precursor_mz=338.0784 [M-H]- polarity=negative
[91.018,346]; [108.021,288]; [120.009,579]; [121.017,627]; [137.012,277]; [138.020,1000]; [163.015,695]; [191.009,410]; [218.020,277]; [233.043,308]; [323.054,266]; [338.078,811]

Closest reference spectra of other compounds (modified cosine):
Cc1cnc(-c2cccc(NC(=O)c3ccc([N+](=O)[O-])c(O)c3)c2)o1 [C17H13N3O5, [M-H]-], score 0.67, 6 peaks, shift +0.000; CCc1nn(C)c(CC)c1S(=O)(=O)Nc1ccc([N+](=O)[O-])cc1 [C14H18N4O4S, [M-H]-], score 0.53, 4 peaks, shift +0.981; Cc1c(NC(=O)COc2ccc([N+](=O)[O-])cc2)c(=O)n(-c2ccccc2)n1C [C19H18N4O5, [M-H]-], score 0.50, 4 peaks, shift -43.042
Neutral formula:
C17H13N3O5
What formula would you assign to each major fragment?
163.015 C7H3N2O3-, 138.020 C6H4NO3-, 121.017 C6H3NO2-
Identify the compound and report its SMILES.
O=C(NCc1coc(-c2ccccc2)n1)c1ccc([N+](=O)[O-])c(O)c1
Instrument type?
Bruker timsTOF Pro 2
Energy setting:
40 eV
CCS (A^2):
192.7
